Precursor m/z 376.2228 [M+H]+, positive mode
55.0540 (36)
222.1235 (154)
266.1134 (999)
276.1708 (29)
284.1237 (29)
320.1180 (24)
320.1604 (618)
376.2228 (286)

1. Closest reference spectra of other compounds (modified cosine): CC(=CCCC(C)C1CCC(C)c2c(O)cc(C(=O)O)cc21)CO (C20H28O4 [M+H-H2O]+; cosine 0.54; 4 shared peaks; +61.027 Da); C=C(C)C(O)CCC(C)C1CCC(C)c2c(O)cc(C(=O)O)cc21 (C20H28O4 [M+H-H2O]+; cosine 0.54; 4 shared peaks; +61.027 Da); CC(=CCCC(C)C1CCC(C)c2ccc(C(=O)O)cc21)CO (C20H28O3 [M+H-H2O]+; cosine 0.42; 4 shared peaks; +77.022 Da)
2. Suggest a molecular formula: C20H29N3O4
3. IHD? 8
4. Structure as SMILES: CC1CN(C(=O)OC(C)(C)C)CCN1C(=O)c1ccnc(OCC2CC2)c1
5. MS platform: Orbitrap ID-X
6. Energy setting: 20% (normalized)
